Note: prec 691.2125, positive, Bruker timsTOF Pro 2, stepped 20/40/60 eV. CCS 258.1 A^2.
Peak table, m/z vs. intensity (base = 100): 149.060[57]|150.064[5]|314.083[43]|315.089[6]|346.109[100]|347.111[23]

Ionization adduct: [2M+H]+. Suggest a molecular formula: C18H16FNO5. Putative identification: methyl 5-[2-(2,3-dihydro-1,4-benzodioxin-6-yl)acetamido]-2-fluorobenzoate. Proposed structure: COC(=O)c1cc(NC(=O)Cc2ccc3c(c2)OCCO3)ccc1F.
